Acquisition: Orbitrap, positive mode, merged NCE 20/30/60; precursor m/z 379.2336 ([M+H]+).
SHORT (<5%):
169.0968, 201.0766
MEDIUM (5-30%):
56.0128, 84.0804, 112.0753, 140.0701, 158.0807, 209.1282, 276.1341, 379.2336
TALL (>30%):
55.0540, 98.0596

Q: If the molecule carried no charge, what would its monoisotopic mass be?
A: 378.2267
Q: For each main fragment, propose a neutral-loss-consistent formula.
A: 276.1341 C14H18N3O3+, 209.1282 C11H17N2O2+, 201.0766 C10H9N4O+, 112.0753 C6H10NO+, 98.0596 C5H8NO+, 84.0804 C5H10N+, 56.0128 C2H2NO+, 55.0540 C4H7+
Q: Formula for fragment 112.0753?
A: C6H10NO+
Q: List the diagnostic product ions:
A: 84.0804 = tetrahydropyridinium (piperidine type)
Q: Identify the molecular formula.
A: C19H30N4O4
Q: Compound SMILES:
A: COCC1(c2noc(C3CCN(C(=O)N4CCCC4)CC3)n2)CCOCC1
